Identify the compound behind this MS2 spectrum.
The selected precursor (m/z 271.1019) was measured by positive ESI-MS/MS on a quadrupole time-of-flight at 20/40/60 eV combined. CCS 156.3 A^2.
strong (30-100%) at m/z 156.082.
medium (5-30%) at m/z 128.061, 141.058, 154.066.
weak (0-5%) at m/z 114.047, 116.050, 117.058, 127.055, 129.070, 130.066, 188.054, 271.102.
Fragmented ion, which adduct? [M+H]+. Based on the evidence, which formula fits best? C14H14N4S. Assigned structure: n1ncn(C)c1SCc1cc(C)cc2cccnc12.
